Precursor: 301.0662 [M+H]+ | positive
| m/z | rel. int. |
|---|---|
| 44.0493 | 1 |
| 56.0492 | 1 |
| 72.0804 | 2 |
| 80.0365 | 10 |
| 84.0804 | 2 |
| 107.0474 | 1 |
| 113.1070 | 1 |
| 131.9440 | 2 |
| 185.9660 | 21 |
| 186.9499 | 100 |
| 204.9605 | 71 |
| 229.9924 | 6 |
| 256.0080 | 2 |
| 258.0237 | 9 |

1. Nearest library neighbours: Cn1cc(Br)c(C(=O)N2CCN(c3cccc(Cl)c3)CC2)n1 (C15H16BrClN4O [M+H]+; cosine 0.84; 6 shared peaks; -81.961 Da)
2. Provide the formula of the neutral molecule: C11H17BrN4O
3. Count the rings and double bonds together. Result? 5
4. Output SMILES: Brc1cn(C)nc1C(=O)N1CCN(CC)CC1
5. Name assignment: (4-bromo-1-methyl-1H-pyrazol-3-yl)(4-ethylpiperazin-1-yl)methanone
6. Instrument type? Orbitrap ID-X
7. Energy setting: NCE 60%
